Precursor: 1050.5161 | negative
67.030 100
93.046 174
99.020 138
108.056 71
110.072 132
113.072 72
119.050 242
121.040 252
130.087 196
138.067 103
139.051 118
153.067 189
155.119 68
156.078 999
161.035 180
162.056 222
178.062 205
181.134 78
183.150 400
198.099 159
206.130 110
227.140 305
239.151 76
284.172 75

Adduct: [M-H]-
Formula: C52H69N13O11
Fragments: 227.140 C11H19N2O3-, 183.150 C10H19N2O-, 130.087 C6H12NO2-, 121.040 C6H5N2O-, 119.050 C8H7O-
Rdbe: 25
Smiles: CCC(C)C(NC(=O)C1CCCN1C(=O)C(Cc1cnc[nH]1)NC(=O)C(CCCCNC(=O)C(CCCN=C(N)N)NC(=O)OCc1ccccc1)NC(=O)C(Cc1ccc(O)cc1)NC(=O)c1cccnc1)C(=O)O
Instrument: Orbitrap ID-X
Collision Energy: 60% (normalized)
